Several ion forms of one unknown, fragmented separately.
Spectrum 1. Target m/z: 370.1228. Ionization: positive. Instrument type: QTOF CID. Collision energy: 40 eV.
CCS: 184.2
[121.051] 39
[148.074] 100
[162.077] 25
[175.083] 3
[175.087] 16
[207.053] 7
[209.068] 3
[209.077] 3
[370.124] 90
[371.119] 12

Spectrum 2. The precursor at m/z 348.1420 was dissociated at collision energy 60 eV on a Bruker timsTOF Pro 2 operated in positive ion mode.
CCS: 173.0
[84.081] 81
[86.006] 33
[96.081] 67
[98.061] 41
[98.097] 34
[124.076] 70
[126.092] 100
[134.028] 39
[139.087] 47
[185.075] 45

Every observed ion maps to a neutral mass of 347.1336 from 370.1228 as [M+Na]+, 347.1347 from 348.1420 as [M+H]+.
{"formula": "C14H25N3O3S2", "fragments": "from the [M+H]+ precursor, 139.087 C7H11N2O+, 126.092 C7H12NO+, 124.076 C7H10NO+, 96.081 C6H10N+, 84.081 C5H10N+", "smiles": "CC1CCCCN1S(=O)(=O)N1CSCC1C(=O)N1CCCC1", "name": "2-methyl-1-{[4-(pyrrolidine-1-carbonyl)-1,3-thiazolidin-3-yl]sulfonyl}piperidine"}
